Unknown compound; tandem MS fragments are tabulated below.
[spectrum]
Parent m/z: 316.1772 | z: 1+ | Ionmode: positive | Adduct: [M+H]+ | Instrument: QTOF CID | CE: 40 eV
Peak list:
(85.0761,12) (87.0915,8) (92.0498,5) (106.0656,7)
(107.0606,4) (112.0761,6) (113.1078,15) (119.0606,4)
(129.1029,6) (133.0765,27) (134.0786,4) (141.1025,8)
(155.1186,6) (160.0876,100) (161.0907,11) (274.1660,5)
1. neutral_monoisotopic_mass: 315.1695
2. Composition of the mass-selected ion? C16H22N5O2+
3. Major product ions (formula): 160.0876 C9H10N3+; 133.0765 C8H9N2+; 113.1078 C6H13N2+
4. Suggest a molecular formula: C16H21N5O2
5. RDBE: 9
6. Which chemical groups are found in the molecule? amide, piperazine, pyrazole
7. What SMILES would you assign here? CC(=O)N1CCN(C(=O)C(C)n2cc(-n3cccc3)cn2)CC1
